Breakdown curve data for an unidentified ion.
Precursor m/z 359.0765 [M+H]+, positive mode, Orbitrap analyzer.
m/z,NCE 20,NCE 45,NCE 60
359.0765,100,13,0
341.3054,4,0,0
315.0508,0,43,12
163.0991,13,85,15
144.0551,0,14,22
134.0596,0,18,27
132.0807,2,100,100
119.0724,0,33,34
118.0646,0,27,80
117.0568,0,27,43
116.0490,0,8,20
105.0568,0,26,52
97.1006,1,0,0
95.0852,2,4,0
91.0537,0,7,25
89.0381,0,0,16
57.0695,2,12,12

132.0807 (C9H10N+) becomes the base peak at high energy, while 359.0765 (C16H15ClF3N2O2+) holds that role at low energy.
{"fragments": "315.0508 C14H11ClF3N2O+, 163.0991 C10H13NO+, 134.0596 C8H8NO+, 132.0807 C9H10N+, 119.0724 C8H9N+, 118.0646 C8H8N+, 117.0568 C8H7N+, 116.0490 C8H6N+", "formula": "C16H14ClF3N2O2", "smiles": "FC(F)(F)c1cnc(Oc2ccc(N3CCOCC3)cc2)c(Cl)c1"}
